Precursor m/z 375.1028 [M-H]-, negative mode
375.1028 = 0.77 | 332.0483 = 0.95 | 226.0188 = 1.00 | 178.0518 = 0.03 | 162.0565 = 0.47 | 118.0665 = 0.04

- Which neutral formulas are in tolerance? C18H20N2O5S (+2.1 ppm), C13H21ClF4N4S (-2.9 ppm), C11H20F3N4O5P (-6.0 ppm); 135 CHNOPSFCl formulas within 10 ppm
- Which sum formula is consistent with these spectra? C18H20N2O5S
- Resolved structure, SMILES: CC(C)Oc1ccc(NS(=O)(=O)c2ccc(N3CCOC3=O)cc2)cc1
- MS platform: Bruker timsTOF Pro 2
- Which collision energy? stepped 20/40/60 eV
- Collision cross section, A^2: 196.7
